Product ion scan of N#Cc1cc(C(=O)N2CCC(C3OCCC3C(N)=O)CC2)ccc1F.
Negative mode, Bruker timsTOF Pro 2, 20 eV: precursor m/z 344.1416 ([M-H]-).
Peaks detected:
120.0260 7 C7H3FN-
163.0311 24 C8H4FN2O-
271.1259 55 C16H16FN2O-
283.1245 12 C17H16FN2O-
301.1364 100 C17H18FN2O2-
314.1311 27 C17H17FN3O2-
326.1353 5 C18H17FN3O2-
344.1428 86 C18H19FN3O3-
CCS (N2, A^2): 180.3
